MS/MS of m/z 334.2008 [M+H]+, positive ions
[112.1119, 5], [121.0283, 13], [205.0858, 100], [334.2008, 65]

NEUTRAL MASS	333.1940
CANDIDATE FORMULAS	C9H25F2N7O4 (-0.3 ppm), C17H29F2NOS (-0.8 ppm), C19H27NO4 (-1.5 ppm), C12H24FN7O3 (+3.2 ppm), C16H28FNO5 (-4.9 ppm); 12 CHNOPSFCl formulas within 5 ppm
FORMULA	C19H27NO4
SMILES	C1CC(Oc2ccc(C(=O)N3CCCC(C)(CO)C3)cc2)CCO1
INSTRUMENT	Orbitrap ID-X
COLLISION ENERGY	20% (normalized)
